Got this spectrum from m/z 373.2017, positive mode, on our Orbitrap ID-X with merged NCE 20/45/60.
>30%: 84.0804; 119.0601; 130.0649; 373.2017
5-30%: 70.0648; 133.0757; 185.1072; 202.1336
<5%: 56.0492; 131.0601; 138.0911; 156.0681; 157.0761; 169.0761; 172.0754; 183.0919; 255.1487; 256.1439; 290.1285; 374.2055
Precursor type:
[M+H]+
What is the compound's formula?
C23H24N4O
SMILES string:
O=C(CCn1ccc2ccccc21)N1CCCCC1c1nc2ccccc2[nH]1
